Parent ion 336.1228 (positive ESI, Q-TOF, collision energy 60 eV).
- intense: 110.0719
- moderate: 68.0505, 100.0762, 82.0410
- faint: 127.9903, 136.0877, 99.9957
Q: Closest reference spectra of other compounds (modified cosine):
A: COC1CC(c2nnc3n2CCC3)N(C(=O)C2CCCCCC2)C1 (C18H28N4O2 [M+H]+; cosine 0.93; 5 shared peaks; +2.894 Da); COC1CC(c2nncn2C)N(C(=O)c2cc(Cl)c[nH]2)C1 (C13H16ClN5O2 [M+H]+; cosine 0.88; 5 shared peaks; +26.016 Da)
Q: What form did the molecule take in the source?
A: [M+H]+
Q: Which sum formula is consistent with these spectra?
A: C15H18ClN5O2
Q: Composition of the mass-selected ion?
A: C15H19ClN5O2+
Q: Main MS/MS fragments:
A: 110.0719 C5H8N3+; 100.0762 C5H10NO+; 68.0505 C4H6N+
Q: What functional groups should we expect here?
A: amide; methoxy; pyrrolidine; aryl chloride
Q: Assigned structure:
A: COC1CC(c2nnc3n2CCC3)N(C(=O)c2cc(Cl)c[nH]2)C1
